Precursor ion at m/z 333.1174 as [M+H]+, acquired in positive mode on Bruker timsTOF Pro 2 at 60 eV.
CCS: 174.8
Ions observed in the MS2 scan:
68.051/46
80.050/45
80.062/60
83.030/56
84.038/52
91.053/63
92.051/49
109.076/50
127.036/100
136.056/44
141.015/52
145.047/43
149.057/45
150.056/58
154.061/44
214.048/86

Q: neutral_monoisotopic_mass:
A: 332.1096
Q: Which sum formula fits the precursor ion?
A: C13H16F3N4O3+
Q: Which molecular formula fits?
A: C13H15F3N4O3
Q: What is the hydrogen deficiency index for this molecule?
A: 7
Q: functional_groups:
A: amide; alcohol; trifluoromethyl
Q: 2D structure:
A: O=C(c1cn(C2COCC2O)nn1)N1CC=C(C(F)(F)F)CC1
